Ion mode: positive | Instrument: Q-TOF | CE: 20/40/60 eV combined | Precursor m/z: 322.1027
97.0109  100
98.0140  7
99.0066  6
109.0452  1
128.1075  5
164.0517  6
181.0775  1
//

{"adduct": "[M+H]+", "formula": "C15H16FN3O2S", "smiles": "c1(F)cc(C(N)=O)cc(NCC(=O)NCc2cccs2)c1C"}
